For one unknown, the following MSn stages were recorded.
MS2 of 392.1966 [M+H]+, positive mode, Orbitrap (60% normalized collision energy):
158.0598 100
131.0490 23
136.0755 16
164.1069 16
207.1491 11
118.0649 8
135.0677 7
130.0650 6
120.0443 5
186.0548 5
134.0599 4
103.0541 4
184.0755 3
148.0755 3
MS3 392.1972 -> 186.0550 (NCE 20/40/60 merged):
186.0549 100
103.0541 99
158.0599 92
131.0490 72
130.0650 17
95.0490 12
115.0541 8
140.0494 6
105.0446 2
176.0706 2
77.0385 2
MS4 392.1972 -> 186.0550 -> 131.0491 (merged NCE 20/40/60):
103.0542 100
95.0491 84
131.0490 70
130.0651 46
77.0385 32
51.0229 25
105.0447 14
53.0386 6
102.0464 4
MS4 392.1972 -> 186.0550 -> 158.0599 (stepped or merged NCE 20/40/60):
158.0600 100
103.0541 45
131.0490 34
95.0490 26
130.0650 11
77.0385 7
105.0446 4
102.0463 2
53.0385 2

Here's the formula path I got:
C23H26N3O3+ -(C12H18N2O)-> C11H8NO2+ -(C2HNO)-> C9H7O+
C23H26N3O3+ -(C12H18N2O)-> C11H8NO2+ -(CO)-> C10H8NO+
- MolecularFormula: C23H25N3O3
- Which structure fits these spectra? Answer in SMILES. c1(N2CCN(C(=O)Cc3cc4ccccc4c(=O)[nH]3)CC2)ccccc1OCC
